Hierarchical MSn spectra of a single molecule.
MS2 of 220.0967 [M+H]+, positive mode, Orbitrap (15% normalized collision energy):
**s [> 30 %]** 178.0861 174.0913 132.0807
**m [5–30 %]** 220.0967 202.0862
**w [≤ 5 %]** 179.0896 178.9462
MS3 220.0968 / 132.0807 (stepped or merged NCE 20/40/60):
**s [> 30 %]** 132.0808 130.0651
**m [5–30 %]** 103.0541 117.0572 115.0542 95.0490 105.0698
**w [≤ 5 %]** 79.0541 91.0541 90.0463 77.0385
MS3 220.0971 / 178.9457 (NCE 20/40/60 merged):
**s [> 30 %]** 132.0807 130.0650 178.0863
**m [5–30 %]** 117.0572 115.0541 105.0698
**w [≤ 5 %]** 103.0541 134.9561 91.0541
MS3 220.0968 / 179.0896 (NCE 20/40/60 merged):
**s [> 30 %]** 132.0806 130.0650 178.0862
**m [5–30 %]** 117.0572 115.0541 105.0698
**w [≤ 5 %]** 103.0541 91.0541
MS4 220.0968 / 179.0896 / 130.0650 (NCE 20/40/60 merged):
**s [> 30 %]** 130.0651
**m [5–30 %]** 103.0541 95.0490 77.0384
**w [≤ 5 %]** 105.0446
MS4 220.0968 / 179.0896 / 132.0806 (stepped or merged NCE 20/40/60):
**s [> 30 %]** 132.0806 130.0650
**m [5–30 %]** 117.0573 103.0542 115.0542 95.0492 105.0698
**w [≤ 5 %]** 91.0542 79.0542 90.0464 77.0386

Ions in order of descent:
C12H14NO3+, minus C3H4O3 gives C9H10N+
formula: C12H13NO3
smiles: CC(=O)N1Cc2ccccc2CC1C(=O)O
